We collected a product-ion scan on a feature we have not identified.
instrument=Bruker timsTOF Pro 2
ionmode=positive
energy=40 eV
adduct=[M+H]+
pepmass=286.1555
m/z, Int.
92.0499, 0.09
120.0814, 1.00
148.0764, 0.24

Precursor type [M+H]+; M(neutral) = 286.1555 - 1.0073 = 285.1482 Da.
With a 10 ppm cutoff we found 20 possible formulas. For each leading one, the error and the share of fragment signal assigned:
C9H19N9S -0.7 ppm, 100%
C16H19N3O2 +1.7 ppm, 100%
C11H20ClN7 +4.7 ppm, 100%
Both C16H19N3O2 and C9H19N9S annotate the same product ions, yet the formula is C16H19N3O2 (+1.7 ppm, RDBE 9).
Assign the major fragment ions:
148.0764 C9H10NO+, loss of C7H10N2O
120.0814 C8H10N+, loss of C8H10N2O2
92.0499 C6H6N+, loss of C10H14N2O2
Fragment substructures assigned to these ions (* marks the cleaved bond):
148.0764 *C(=O)CCCc1ccccn1
120.0814 *CCCc1ccccn1
92.0499 *Cc1ccccn1
Spectrum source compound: O=C(CCCc1ccccn1)NCc1cccc(CO)n1, C16H19N3O2.
